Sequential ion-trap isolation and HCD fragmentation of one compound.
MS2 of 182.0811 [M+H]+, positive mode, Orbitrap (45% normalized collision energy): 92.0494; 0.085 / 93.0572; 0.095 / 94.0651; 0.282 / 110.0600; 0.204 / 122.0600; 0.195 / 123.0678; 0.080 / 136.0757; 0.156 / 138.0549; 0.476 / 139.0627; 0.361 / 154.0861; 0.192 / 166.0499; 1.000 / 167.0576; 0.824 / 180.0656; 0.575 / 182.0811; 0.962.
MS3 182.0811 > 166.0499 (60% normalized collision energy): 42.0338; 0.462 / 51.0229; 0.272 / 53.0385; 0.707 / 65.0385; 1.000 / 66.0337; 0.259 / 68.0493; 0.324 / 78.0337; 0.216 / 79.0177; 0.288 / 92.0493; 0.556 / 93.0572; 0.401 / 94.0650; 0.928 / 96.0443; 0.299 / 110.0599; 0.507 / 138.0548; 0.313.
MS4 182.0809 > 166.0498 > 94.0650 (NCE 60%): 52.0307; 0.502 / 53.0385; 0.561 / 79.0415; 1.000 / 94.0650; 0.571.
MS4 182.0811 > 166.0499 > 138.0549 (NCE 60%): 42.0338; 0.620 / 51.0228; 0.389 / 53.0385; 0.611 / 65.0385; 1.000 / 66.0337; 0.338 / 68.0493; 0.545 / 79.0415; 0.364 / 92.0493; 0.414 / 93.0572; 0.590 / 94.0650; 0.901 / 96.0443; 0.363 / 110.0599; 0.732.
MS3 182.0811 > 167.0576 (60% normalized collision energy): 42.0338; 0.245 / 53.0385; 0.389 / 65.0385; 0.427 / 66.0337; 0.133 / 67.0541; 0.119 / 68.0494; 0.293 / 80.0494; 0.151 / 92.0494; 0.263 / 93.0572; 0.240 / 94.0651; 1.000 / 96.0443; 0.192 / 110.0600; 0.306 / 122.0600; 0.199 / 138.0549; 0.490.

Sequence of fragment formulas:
C9H12NO3+ -(CH4)-> C8H8NO3+ -(C2O3)-> C6H8N+
C9H12NO3+ -(CH4)-> C8H8NO3+ -(CO)-> C7H8NO2+
C9H12NO3+ -(CH3)-> C8H9NO3+
Q: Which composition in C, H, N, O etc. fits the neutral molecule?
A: C9H11NO3
Q: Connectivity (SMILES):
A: CCc1cc(C(=O)O)cn(C)c1=O
Q: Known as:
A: 5-ethyl-1-methyl-6-oxo-1,6-dihydropyridine-3-carboxylic acid
